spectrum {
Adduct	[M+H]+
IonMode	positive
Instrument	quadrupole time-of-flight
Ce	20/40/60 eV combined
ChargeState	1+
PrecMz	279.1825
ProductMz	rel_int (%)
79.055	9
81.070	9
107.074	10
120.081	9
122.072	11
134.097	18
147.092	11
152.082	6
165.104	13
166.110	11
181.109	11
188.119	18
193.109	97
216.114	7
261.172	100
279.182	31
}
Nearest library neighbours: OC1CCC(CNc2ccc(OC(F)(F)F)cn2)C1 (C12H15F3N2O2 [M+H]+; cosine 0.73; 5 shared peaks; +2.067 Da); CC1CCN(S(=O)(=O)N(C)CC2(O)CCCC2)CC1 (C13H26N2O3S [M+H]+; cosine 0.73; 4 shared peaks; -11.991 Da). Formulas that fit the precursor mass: C11H23FN4O3 (-0.7 ppm), C12H27N2O3P (-2.5 ppm), C13H27ClN2O2 (-3.2 ppm), C14H22N4O2 (+3.4 ppm); 9 CHNOPSFCl formulas within 10 ppm. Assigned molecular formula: C14H22N4O2. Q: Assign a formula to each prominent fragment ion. 261.172 C14H21N4O+, 193.109 C9H13N4O+, 188.119 C11H14N3+, 181.109 C8H13N4O+, 147.092 C9H11N2+, 122.072 C6H8N3+, 81.070 C6H9+, 79.055 C6H7+. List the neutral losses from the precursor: H2O (water) to 261.172. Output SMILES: CN(C)C(=O)c1cncc(N(C)CC2CCCC2O)n1.
